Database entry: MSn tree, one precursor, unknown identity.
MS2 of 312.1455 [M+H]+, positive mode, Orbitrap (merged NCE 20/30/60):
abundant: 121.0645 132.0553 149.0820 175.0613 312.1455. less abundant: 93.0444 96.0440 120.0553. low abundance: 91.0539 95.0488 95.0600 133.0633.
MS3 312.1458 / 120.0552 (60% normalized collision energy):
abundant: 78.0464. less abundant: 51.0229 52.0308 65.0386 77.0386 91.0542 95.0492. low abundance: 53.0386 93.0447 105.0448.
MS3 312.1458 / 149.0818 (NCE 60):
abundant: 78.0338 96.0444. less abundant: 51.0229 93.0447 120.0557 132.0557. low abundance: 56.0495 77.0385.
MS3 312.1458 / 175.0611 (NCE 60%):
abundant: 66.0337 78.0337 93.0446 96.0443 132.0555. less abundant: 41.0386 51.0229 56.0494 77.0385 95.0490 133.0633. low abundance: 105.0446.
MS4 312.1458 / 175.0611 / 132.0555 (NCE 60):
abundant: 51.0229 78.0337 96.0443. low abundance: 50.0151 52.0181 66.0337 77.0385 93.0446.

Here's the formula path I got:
C16H18N5O2+, minus C10H12N2O2 gives C6H6N3+
C16H18N5O2+, minus C9H9NO2 gives C7H9N4+
C16H18N5O2+, minus C8H11NO gives C8H7N4O+, minus CHNO gives C7H6N3+
Question: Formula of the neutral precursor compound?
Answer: C16H17N5O2
Question: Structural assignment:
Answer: COc1ccc(CNC(=O)NCc2nnc3ccccn23)cc1
